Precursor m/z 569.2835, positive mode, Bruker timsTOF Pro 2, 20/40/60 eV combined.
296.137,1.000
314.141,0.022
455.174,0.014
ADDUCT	[2M+Na]+
FORMULA	C15H19N3O2
PRECURSOR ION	C30H38N6NaO4+
FRAGMENTS	296.137 C15H19N3NaO2+
